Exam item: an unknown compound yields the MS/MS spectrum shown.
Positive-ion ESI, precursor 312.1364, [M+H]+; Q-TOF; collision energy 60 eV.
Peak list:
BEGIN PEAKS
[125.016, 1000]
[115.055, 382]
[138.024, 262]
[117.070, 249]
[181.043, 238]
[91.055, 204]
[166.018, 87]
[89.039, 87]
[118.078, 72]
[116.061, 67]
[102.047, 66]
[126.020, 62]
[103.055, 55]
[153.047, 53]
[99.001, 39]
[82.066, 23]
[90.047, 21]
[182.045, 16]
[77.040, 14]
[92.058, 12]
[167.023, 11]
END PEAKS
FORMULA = C16H22ClNO3
SMILES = C(O)C1CC(OC)CN1C(=O)c1ccc(C(C)C)c(Cl)c1
